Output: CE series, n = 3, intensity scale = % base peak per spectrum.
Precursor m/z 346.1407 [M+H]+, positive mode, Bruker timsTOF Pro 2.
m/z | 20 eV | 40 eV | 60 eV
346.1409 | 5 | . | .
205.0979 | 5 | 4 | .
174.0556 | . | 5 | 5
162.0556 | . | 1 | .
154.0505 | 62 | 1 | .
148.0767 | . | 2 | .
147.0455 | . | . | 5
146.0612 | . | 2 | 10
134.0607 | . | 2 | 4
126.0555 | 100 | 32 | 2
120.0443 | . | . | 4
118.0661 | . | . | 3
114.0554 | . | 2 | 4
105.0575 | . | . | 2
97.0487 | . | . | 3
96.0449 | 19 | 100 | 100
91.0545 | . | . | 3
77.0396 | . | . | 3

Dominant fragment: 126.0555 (C6H8NO2+) at low energy, 96.0449 (C5H6NO+) at high energy.
- Note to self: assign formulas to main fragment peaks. 154.0505 C7H8NO3+; 126.0555 C6H8NO2+; 96.0449 C5H6NO+
- What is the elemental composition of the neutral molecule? C17H19N3O5
- Elucidated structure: c1ccc2c(c1)N(C(=O)COCc1cc(C)on1)CC(C(=O)NC)O2
